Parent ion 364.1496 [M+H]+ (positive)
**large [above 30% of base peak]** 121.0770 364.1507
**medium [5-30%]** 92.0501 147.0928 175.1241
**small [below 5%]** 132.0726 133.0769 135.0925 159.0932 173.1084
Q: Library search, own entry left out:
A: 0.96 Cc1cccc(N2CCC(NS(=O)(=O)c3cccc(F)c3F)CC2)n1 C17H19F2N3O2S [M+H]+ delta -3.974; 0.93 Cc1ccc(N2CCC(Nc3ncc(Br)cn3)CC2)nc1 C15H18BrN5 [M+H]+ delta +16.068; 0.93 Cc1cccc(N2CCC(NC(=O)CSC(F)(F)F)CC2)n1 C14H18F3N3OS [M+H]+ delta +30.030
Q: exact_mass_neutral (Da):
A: 363.1417
Q: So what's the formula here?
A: C18H22FN3O2S
Q: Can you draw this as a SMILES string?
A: Cc1ccc(F)c(S(=O)(=O)NC2CCN(c3cccc(C)n3)CC2)c1
Q: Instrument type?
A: Bruker timsTOF Pro 2
Q: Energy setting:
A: stepped 20/40/60 eV
Q: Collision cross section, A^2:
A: 179.5
